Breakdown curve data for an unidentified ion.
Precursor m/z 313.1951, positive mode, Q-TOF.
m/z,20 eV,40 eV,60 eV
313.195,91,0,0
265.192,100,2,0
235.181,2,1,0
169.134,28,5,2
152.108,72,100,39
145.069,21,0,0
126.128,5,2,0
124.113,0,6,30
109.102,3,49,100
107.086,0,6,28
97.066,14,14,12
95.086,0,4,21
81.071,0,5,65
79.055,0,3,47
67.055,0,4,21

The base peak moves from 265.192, C15H25N2O2+, at the lowest energy to 109.102, C8H13+, at the highest.
What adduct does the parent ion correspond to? [M+H]+. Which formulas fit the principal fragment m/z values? 265.192 C15H25N2O2+; 169.134 C9H17N2O+; 152.108 C9H14NO+; 145.069 C7H13OS+; 124.113 C8H14N+; 109.102 C8H13+; 107.086 C8H11+; 97.066 C6H9O+. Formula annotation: C16H28N2O2S. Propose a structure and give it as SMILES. C1COCCC1(CNC(=O)N1CCC2CCCCC21)SC.
